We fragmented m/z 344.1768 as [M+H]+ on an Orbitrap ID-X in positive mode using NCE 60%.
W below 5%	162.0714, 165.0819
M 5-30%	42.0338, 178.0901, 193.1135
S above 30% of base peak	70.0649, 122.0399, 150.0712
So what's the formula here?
C19H22FN3O2
Identify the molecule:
2-[4-(4-fluorophenyl)-1-piperazinyl]-N-(2-hydroxy-5-methylphenyl)acetamide
Structure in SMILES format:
N1(c2ccc(F)cc2)CCN(CC(=O)Nc2cc(C)ccc2O)CC1
